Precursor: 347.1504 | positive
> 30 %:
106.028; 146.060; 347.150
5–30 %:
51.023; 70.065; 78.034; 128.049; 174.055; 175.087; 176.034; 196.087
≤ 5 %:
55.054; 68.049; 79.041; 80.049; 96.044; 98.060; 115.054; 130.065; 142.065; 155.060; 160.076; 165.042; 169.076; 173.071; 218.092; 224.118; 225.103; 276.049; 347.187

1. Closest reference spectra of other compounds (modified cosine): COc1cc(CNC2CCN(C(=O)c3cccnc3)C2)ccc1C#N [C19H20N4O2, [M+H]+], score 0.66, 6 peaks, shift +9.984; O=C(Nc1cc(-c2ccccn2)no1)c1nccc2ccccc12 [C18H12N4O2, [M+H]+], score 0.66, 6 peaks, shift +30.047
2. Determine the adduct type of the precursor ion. [M+H]+
3. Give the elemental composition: C20H18N4O2
4. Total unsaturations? 14
5. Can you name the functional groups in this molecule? amide; benzene ring; pyridine; pyrrolidine
6. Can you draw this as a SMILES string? O=C(NC1CCN(C(=O)c2ccncc2)C1)c1ccc2ccccc2n1
7. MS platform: Orbitrap ID-X, MSn scans merged into one pseudo-MS2
8. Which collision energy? NCE 15/20/30/40/60 merged
